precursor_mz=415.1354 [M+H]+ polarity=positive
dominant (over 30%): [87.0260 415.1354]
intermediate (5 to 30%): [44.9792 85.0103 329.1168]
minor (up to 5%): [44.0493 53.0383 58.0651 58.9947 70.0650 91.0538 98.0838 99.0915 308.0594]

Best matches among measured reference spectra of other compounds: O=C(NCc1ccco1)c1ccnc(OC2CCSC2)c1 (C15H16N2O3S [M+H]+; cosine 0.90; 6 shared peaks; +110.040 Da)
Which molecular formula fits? C18H26N2O5S2
Assign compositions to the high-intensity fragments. 329.1168 C14H21N2O5S+; 87.0260 C4H7S+; 44.9792 CHS+
Structure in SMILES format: COC(=O)c1ccc(OC)c(S(=O)(=O)N2CCCN(C3CCSC3)CC2)c1
Which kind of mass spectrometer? Orbitrap ID-X, MSn scans merged into one pseudo-MS2
Which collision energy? merged NCE 20/40/45/60
